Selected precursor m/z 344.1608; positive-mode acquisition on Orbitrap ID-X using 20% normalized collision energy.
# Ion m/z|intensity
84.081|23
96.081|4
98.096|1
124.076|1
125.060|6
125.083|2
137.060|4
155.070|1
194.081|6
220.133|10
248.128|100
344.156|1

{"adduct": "[M+H]+", "neutral_mass": "343.1532", "candidate_formulas": "C10H23ClFN7O3 (+0.1 ppm), C18H21N3O4 (+0.9 ppm), C14H25F3NO3P (+3.2 ppm), C13H30ClN3OS2 (+4.8 ppm), C19H22FN3S (+4.9 ppm); 26 CHNOPSFCl formulas within 5 ppm", "formula": "C18H21N3O4", "smiles": "n1cccnc1OC1CCCN(C(=O)COc2ccccc2OC)C1"}
